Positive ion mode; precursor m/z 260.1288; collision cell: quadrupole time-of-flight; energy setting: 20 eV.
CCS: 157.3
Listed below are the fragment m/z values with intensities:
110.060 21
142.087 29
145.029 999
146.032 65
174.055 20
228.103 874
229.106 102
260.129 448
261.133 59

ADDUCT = [M+H]+
FORMULA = C15H17NO3
SMILES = COC1CCCN(C(=O)c2cc3ccccc3o2)C1
